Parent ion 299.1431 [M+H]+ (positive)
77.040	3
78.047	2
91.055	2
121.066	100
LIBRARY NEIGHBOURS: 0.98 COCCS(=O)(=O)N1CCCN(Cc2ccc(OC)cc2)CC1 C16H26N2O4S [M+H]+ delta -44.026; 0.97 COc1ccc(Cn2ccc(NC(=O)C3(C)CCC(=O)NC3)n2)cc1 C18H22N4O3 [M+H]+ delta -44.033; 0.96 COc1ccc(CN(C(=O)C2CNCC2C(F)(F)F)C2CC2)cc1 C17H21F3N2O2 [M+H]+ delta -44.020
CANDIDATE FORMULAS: C14H22N2O3S (+2.4 ppm), C15H23O4P (+8.1 ppm), C14H19FN2O4 (+9.9 ppm); 31 CHNOPSFCl formulas within 10 ppm
FORMULA: C14H22N2O3S
GROUPS: methoxy; sulfonamide; benzene ring; piperidine
NAME: N-[(4-methoxyphenyl)methyl]-2-methylpiperidine-1-sulfonamide
SMILES: COc1ccc(CNS(=O)(=O)N2CCCCC2C)cc1
INSTRUMENT: Bruker timsTOF Pro 2
COLLISION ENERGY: 40 eV
CCS: 158.6
